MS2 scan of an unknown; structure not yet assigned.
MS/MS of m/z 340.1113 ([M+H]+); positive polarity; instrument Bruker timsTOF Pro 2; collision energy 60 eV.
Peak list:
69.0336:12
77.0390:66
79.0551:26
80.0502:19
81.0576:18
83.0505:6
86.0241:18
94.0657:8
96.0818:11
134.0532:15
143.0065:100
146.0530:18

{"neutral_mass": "339.1037", "precursor_ion": "C17H20ClFNO3+", "fragments": "146.0530 C10H7F+; 143.0065 C7H5ClF+; 134.0532 C9H7F+; 96.0818 C6H10N+; 83.0505 C5H7O+; 81.0576 C5H7N+; 77.0390 C6H5+; 69.0336 C4H5O+", "diagnostic_ions": "77.0390 = phenyl", "formula": "C17H19ClFNO3", "rdbe": "8", "groups": "amide, alcohol, benzene ring, aryl fluoride, aryl chloride", "smiles": "O=C(C1CCOC1c1ccc(Cl)c(F)c1)N1CC(O)(C2CC2)C1"}
